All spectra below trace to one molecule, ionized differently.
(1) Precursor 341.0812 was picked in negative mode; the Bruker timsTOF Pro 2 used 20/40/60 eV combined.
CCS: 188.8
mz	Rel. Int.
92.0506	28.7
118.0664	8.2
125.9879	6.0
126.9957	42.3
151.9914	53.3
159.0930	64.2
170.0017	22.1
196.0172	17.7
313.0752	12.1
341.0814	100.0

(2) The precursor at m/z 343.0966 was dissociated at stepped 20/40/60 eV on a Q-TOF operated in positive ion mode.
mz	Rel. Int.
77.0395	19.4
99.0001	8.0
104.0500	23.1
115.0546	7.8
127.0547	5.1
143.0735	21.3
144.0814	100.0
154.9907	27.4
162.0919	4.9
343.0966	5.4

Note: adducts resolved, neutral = 342.0885 from 341.0812 as [M-H]-; 342.0893 from 343.0966 as [M+H]+.
1. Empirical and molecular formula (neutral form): C17H15ClN4O2
2. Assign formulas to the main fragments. from the [M+H]+ precursor, 154.9907 C7H4ClO2+; 99.0001 C5H4Cl+; 77.0395 C6H5+
3. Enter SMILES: CC(NC(=O)c1ccc(O)c(Cl)c1)c1cn(-c2ccccc2)nn1
4. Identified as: 3-chloro-4-hydroxy-N-[1-(1-phenyl-1H-1,2,3-triazol-4-yl)ethyl]benzamide
